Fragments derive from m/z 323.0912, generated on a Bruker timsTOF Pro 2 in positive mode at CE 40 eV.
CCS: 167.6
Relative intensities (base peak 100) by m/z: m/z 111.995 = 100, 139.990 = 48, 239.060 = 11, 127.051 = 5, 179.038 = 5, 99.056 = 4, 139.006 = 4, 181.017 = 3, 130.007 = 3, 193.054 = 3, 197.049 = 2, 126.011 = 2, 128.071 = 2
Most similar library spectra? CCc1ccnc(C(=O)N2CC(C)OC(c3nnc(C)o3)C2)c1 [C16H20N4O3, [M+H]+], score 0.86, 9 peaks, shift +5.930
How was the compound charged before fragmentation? [M+H]+
Possible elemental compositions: C7H21Cl2N6O2P (-0.4 ppm), C14H15ClN4O3 (+2.0 ppm), C20H10N4O (-4.8 ppm), C9H21ClF2N4S2 (-7.8 ppm); 84 CHNOPSFCl formulas within 10 ppm
Proposed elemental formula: C14H15ClN4O3
Give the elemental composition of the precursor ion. C14H16ClN4O3+
Double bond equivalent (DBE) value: 9
Connectivity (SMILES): Cc1nnc(C2CN(C(=O)c3ccc(Cl)cn3)CC(C)O2)o1
